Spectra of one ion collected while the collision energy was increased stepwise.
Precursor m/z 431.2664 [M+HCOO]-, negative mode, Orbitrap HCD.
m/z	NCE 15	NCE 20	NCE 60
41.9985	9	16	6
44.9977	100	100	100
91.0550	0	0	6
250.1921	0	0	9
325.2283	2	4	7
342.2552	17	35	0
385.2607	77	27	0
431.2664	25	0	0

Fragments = 385.2607 C22H33N4O2-; 342.2552 C21H32N3O-; 41.9985 CNO-
Formula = C22H34N4O2
Smiles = CC1CCN(C2CCC(NC(=O)C(Cc3ccccc3)NC(N)=O)CC2)CC1
